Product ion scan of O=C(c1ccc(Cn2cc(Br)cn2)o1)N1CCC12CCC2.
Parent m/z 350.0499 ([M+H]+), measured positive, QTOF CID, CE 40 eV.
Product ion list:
over 30%: 107.0497 [C7H7O+] 136.0399 [C7H6NO2+] 81.0344 [C5H5O+] 119.0498 108.0447 [C6H6NO+]. 5 to 30%: 175.0762 [C11H11O2+] 148.0763 [C9H10NO+] 147.0813.
CCS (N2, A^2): 175.5
